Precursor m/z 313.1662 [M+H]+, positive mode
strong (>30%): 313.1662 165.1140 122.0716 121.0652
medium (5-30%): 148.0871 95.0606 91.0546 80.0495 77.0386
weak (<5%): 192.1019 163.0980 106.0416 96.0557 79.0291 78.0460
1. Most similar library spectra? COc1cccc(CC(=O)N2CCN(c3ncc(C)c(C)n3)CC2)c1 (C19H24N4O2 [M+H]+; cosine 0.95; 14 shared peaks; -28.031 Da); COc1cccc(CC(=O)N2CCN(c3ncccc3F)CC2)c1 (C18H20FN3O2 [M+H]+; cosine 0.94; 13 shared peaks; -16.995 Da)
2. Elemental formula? C17H20N4O2
3. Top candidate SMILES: COc1cccc(CC(=O)N2CCN(c3ncccn3)CC2)c1
4. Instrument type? Bruker timsTOF Pro 2
5. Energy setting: 20/40/60 eV combined
6. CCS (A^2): 168.5
